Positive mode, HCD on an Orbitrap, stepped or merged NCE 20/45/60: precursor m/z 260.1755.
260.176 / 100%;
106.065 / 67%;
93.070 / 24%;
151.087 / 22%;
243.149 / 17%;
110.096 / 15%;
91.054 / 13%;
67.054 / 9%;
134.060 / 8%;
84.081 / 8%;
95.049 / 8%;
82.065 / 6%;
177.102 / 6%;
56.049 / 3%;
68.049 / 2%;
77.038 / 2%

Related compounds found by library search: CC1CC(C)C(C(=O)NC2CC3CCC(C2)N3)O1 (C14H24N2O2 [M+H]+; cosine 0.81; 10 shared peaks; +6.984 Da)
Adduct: [M+H]+
Which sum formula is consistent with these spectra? C15H21N3O
Fragment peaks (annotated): 243.149 C15H19N2O+, 151.087 C8H11N2O+, 110.096 C7H12N+, 106.065 C7H8N+, 93.070 C7H9+
Predicted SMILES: O=C(CCc1ccncc1)NC1CC2CCC(C1)N2
